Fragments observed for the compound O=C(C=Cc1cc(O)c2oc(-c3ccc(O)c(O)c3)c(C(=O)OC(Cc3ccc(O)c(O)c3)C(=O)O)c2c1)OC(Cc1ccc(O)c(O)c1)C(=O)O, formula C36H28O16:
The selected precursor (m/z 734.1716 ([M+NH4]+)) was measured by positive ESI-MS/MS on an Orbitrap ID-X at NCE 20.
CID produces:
- 30-100%: 321.0394
- 5-30%: 339.0501
- 0-5%: 181.0496,519.0924
